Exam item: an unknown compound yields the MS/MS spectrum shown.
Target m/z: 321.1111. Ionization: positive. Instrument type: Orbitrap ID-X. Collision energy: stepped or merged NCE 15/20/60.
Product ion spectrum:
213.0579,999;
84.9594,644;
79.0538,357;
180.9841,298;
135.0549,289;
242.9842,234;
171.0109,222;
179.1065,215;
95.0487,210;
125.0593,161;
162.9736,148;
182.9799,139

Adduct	[M+NH4]+
Neutral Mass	303.0777
Precursor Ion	C12H21N2O6S+
Fragments	213.0579 C10H13O3S+; 171.0109 C7H7O3S+; 79.0538 C6H7+
Formula	C12H17NO6S
Rdbe	5
Groups	carboxylic acid, sulfonamide, benzene ring
Smiles	Cc1cc(S(=O)(=O)NOCC(=O)O)ccc1OC(C)C
